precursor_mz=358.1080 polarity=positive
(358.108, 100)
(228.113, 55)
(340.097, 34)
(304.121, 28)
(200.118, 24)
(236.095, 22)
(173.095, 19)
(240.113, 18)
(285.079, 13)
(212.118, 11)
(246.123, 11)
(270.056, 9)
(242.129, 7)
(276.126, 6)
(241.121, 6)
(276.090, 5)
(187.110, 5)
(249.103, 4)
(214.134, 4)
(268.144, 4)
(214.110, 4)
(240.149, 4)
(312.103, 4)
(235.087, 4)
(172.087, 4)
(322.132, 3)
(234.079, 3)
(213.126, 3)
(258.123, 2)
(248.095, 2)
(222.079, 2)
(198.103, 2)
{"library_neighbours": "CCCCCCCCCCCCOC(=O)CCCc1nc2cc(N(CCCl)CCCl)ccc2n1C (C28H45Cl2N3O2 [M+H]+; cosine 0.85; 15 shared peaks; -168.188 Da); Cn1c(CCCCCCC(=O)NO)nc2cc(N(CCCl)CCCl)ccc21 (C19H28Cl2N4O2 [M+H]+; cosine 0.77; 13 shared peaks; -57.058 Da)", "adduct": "[M+H]+", "candidate_formulas": "C16H21Cl2N3O2 (-1.0 ppm), C23H11N5 (-2.0 ppm), C10H21ClF4N3O2P (+3.1 ppm), C13H20N5O3PS (-4.8 ppm); 48 CHNOPSFCl formulas within 5 ppm", "formula": "C16H21Cl2N3O2", "fragments": "340.097 C16H20Cl2N3O+; 304.121 C16H19ClN3O+; 240.113 C14H14N3O+; 236.095 C12H15ClN3+; 228.113 C13H14N3O+; 212.118 C13H14N3+; 200.118 C12H14N3+; 173.095 C10H11N3+", "class": "Organoheterocyclic compounds / Benzimidazoles", "name": "Bendamustine", "smiles": "Cn1c(CCCC(=O)O)nc2cc(N(CCCl)CCCl)ccc21", "instrument": "Orbitrap ID-X", "collision_energy": "NCE 20/45/60 merged"}
